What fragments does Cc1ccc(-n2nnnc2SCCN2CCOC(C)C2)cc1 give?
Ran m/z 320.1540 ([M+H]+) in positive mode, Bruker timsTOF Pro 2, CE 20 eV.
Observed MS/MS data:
Big peaks: [320.155	160.080	114.092]
Mid-size peaks: [162.076	128.107	100.076]
